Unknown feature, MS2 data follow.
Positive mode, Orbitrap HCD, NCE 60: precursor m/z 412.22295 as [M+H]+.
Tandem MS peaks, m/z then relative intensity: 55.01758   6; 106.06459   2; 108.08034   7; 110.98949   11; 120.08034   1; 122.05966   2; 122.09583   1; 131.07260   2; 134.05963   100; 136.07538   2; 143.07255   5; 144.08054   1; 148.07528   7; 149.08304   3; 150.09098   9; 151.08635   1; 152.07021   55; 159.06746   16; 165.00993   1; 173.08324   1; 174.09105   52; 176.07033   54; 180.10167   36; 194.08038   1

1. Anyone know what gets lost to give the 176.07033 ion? C13H20N2O2
2. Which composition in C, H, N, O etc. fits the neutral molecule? C23H29N3O4
3. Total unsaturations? 11
4. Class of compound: Indoles and derivatives
5. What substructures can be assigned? ester, amide, methoxy, benzene ring, indole
6. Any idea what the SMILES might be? N(CCc1c[nH]c2ccc(OC)cc12)C(=O)CCc1[nH]c(C)c(C(=O)OCC)c1C
7. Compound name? ETHYL 5-(2-{[2-(5-METHOXY-1H-INDOL-3-YL)ETHYL]CARBAMOYL}ETHYL)-2,4-DIMETHYL-1H-PYRROLE-3-CARBOXYLATE
